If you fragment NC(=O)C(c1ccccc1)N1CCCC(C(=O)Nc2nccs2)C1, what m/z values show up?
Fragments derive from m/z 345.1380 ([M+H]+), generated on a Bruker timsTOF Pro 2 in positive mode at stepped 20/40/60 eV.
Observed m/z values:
**big peaks [above 30% of base peak]** 345.138 / 200.107
**mid-size peaks [5-30%]** 300.116 / 228.101 / 106.065 / 94.065 / 84.082 / 79.055
Collision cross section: 176.2
